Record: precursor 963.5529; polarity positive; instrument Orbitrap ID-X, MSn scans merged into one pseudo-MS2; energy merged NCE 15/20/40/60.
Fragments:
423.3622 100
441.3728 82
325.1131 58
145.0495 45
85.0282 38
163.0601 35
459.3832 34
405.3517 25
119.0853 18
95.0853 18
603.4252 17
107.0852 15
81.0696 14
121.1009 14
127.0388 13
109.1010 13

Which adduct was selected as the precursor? [M+H]+. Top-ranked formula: C48H82O19. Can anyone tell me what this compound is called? Mogroside III. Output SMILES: CC(CCC(OC1OC(COC2OC(CO)C(O)C(O)C2O)C(O)C(O)C1O)C(C)(C)O)C1CCC2(C)C3CC=C4C(CCC(OC5OC(CO)C(O)C(O)C5O)C4(C)C)C3(C)C(O)CC12C. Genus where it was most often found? Siraitia.
